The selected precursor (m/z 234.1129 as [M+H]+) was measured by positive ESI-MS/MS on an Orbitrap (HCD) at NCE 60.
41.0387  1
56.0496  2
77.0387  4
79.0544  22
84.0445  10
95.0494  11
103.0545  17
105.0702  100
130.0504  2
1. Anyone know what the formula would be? C13H15NO3
2. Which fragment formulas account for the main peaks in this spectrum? 105.0702 C8H9+; 103.0545 C8H7+; 95.0494 C6H7O+; 84.0445 C4H6NO+; 79.0544 C6H7+; 77.0387 C6H5+
3. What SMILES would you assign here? CC(c1ccccc1)N1CC(C(=O)O)CC1=O
